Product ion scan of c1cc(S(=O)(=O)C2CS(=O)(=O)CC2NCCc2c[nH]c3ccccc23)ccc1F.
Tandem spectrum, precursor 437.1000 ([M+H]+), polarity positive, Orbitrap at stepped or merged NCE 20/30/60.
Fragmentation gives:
144.0803 100 C10H10N+
132.0803 11 C9H10N+
117.0694 7
143.0726 4 C10H9N+
165.1019 4
167.0851 4
227.1176 2
